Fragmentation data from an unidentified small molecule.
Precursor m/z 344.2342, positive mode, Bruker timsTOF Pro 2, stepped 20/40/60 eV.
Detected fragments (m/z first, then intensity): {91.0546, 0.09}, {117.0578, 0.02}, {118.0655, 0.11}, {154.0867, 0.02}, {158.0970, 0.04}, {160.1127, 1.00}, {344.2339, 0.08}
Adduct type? [M+H]+
Determine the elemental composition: C20H29N3O2
Write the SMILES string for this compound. N(C)(Cc1ccccc1N1CCCC1)C(=O)CNC(=O)C1CCCC1
